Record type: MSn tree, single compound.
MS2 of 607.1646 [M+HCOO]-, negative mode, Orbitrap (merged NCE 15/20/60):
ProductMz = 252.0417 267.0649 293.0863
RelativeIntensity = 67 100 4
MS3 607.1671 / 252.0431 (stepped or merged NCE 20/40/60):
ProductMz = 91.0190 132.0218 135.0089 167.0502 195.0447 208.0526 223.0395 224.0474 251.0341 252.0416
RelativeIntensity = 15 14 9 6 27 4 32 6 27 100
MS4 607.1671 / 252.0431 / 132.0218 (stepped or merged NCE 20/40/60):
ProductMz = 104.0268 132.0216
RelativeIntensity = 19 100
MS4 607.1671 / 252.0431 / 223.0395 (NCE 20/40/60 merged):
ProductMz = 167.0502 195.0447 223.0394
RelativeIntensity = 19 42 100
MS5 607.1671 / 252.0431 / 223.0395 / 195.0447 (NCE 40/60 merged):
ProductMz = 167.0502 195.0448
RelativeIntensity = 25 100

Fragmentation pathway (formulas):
C28H31O15-, minus C13H23O11 gives C15H8O4-, minus C7H4O2 gives C8H4O2-
C28H31O15-, minus C13H23O11 gives C15H8O4-, minus CHO gives C14H7O3-, minus CO gives C13H7O2-
{"formula": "C27H30O13", "name": "Glycyroside", "smiles": "OC1C(CO)OC(Oc2ccc3c(=O)c(-c4ccc(OC)cc4)coc3c2)C(OC2OCC(O)(CO)C2O)C1O", "main_family": "Fabaceae"}
